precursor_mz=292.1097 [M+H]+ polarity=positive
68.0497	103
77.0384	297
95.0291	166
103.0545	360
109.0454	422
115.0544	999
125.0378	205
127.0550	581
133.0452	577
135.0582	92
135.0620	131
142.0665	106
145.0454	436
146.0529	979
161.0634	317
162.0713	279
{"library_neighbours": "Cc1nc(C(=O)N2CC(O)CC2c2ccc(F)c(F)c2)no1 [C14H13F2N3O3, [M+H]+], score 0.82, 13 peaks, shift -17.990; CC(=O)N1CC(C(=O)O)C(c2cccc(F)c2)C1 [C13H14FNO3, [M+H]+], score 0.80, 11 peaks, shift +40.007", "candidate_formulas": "C14H14FN3O3 (+1.7 ppm), C10H18F4NO2P (+4.4 ppm), C14H17N3O2S (-5.9 ppm), C9H14F5N3O2 (+6.2 ppm); 37 CHNOPSFCl formulas within 10 ppm", "formula": "C14H14FN3O3", "fragments": "146.0529 C10H7F+; 133.0452 C9H6F+; 115.0544 C9H7+", "smiles": "C(=O)(c1noc(C)n1)N1CC(O)CC1c1ccc(F)cc1", "instrument": "Bruker timsTOF Pro 2", "collision_energy": "60 eV", "ccs": "162.2"}
